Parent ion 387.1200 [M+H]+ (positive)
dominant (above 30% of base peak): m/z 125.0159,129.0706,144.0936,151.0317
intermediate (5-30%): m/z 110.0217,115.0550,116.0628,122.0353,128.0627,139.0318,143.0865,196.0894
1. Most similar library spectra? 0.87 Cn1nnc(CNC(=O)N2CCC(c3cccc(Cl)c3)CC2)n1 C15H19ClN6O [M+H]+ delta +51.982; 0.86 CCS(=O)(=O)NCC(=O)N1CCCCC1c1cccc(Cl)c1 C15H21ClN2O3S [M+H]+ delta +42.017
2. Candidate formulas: C17H18ClF3N4O (+1.6 ppm), C16H19F5O5 (-6.6 ppm), C16H20ClFN4O4 (-7.7 ppm), C11H17F3N6O6 (-8.9 ppm); 159 CHNOPSFCl formulas within 10 ppm
3. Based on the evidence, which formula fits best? C17H18ClF3N4O
4. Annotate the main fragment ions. 122.0353 C5H4N3O+
5. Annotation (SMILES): O=C(Nc1cnn(CC(F)(F)F)c1)N1CCC(c2cccc(Cl)c2)CC1
6. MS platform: Bruker timsTOF Pro 2
7. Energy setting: 60 eV
8. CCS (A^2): 195.3
